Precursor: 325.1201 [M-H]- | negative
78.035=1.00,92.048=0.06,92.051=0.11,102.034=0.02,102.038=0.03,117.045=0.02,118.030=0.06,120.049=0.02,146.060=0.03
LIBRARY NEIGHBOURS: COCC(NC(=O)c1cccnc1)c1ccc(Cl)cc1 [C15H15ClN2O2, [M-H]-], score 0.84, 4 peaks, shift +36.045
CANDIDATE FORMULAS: C18H18N2O4 (+2.2 ppm), C16H20F2N2OS (+2.9 ppm), C12H20F2N2O6 (-4.8 ppm), C12H19N6O3P (+5.4 ppm); 55 CHNOPSFCl formulas within 10 ppm
FORMULA: C18H18N2O4
SMILES: O=C(O)c1cccc(C(=O)NC2CCCOC2c2ccncc2)c1
INSTRUMENT: Bruker timsTOF Pro 2
COLLISION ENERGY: 60 eV
CCS: 186.8
